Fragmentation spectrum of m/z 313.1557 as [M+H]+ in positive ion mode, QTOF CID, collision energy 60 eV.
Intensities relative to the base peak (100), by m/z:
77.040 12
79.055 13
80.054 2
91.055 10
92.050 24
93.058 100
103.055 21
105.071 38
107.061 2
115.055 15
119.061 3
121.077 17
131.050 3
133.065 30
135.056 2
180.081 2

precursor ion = C18H21N2O3+
formula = C18H20N2O3
groups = amide, alcohol, benzene ring, pyridine
smiles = O=C(C1OCCc2ccccc21)N(CCO)Cc1cccnc1
